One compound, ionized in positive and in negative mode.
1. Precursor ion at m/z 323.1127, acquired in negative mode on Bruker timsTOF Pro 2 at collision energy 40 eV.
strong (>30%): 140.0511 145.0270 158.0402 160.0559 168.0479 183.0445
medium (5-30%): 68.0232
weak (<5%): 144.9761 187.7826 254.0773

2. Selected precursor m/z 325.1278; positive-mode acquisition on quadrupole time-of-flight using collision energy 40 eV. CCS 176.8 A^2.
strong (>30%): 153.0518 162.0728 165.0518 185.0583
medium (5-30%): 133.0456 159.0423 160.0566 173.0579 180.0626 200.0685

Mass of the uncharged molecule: 324.1200 from 323.1127 as [M-H]-, 324.1205 from 325.1278 as [M+H]+.
{"formula": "C15H15F3N4O", "fragments": "from the [M-H]- precursor, 183.0445 C10H6F3-; 160.0559 C10H7FN-; 158.0402 C10H5FN-; 145.0270 C7H4F3-; 140.0511 C10H6N-", "smiles": "CC(C(=O)NC1CC1c1ccccc1C(F)(F)F)n1cncn1"}
